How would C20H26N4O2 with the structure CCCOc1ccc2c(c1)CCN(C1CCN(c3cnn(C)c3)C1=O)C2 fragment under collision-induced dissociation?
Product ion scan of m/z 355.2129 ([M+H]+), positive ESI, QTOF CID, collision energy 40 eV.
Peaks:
strong (>30%): 110.072 164.083 193.109 218.155
medium (5-30%): 121.066 132.058 133.066 135.081 136.052 148.077 149.085 165.114 191.131
weak (<5%): 105.071 108.056 124.088 159.081 163.112 174.103 176.108
